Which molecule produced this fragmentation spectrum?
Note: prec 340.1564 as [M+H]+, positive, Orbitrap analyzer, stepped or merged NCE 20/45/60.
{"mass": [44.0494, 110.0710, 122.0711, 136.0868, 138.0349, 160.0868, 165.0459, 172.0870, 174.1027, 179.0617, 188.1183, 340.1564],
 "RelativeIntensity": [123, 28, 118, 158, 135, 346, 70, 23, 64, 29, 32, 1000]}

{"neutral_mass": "339.1495", "precursor_ion": "C18H19FN5O+", "formula": "C18H18FN5O", "name": "6-fluoro-2-[5-(4-methylpyrimidin-2-yl)-octahydropyrrolo[3,4-c]pyrrol-2-yl]-1,3-benzoxazole", "smiles": "c1(C)ccnc(N2CC3CN(c4nc5ccc(F)cc5o4)CC3C2)n1"}
